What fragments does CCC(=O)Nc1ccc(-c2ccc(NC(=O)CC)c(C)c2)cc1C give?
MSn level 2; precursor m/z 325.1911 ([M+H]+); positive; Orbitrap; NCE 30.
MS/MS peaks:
(57.0335,5%) (C3H5O+) / (196.1122,12%) (C14H14N+) / (213.1387,53%) (C14H17N2+) / (214.1225,2%) / (251.1543,12%) (C17H19N2+) /
(252.1381,5%) (C17H18NO+) / (269.1648,100%) (C17H21N2O+) / (307.1806,11%) (C20H23N2O+) / (325.1912,41%) (C20H25N2O2+)
